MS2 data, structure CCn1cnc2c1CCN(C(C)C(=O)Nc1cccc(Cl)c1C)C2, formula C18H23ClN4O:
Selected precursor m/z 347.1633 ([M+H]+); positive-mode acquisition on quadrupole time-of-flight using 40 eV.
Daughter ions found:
<peaks>
95.0609	18 [C5H7N2+]
123.0921	100 [C7H11N2+]
154.0423	30 [C8H9ClN+]
178.1343	6 [C10H16N3+]
</peaks>
Collision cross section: 182.2
